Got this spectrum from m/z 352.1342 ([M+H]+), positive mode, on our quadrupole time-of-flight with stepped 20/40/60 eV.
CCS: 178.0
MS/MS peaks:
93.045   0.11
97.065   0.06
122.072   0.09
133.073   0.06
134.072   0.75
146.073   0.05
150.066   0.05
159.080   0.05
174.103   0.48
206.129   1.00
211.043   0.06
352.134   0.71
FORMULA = C16H19ClFN5O
SMILES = COC1CC(CNc2ncc(Cl)cc2F)N(c2cc(C)ncn2)C1
